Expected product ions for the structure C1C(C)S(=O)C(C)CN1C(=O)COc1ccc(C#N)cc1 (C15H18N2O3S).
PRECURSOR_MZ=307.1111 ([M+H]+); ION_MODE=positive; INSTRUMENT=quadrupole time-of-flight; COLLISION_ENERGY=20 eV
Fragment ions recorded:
>30% | 91.022 [C3H7OS+],130.069 [C6H12NS+],217.098 [C12H13N2O2+],307.112 [C15H19N2O3S+]
5-30% | 70.066 [C4H8N+],73.012 [C3H5S+],132.045 [C8H6NO+],189.104 [C11H13N2O+],289.100 [C15H17N2O2S+]
<5% | 88.023 [C3H6NS+],222.057 [C11H12NO2S+],257.129 [C15H17N2O2+]
